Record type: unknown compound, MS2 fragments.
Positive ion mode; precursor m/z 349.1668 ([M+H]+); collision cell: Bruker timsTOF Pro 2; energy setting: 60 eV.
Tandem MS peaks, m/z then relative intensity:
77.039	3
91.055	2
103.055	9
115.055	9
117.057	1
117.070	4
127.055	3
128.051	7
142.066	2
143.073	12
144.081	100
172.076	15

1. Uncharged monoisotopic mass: 348.1586
2. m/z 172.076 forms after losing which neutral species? C9H11N3O
3. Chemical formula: C20H20N4O2
4. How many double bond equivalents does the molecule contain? 13
5. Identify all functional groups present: nitrile, benzene ring, pyridine
6. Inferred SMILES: CCc1nn(Cc2cc3ccccc3n(C)c2=O)c(=O)c(C#N)c1CC
